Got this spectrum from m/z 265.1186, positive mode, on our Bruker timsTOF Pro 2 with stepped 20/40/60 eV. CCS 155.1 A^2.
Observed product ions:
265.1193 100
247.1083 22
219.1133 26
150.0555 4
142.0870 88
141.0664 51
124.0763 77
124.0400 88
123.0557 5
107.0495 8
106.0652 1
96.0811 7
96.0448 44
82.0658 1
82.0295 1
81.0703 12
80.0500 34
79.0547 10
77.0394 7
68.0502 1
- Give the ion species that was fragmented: [M+H]+
- Candidate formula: C13H16N2O4
- Annotated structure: Cc1cc(CC(=O)N2C3CCC2C(C(=O)O)C3)no1
- Name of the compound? 7-[2-(5-methyl-1,2-oxazol-3-yl)acetyl]-7-azabicyclo[2.2.1]heptane-2-carboxylic acid
